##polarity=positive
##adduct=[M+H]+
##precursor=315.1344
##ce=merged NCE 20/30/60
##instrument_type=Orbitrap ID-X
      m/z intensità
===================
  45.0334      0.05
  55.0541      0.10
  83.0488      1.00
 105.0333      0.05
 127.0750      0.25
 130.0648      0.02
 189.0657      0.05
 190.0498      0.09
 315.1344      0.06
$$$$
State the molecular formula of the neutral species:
C17H18N2O4
Molecular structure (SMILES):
O=C(c1cc(-c2ccccc2)on1)N1CCC2(CC1)OCCO2
